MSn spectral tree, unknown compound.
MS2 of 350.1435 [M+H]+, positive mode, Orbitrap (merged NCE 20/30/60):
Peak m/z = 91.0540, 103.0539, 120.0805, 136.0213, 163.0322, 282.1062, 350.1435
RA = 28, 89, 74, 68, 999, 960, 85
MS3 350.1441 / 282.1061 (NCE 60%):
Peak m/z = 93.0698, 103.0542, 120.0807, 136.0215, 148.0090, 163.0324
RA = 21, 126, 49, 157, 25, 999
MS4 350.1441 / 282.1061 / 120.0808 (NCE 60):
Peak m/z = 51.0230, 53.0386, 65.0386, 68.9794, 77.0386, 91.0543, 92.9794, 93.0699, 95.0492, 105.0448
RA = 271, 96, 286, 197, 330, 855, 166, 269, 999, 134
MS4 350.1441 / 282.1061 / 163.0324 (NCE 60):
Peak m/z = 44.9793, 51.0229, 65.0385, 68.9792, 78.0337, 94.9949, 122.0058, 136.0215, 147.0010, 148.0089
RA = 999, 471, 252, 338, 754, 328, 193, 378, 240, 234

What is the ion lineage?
C19H20N5S+, minus C3H4N2 gives C16H16N3S+, minus C8H6N2S gives C8H10N+
C19H20N5S+, minus C3H4N2 gives C16H16N3S+, minus C8H9N gives C8H7N2S+
{"formula": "C19H19N5S", "smiles": "Cc1nc(NCc2ccccc2Cn2ccnc2)c2c(C)csc2n1"}
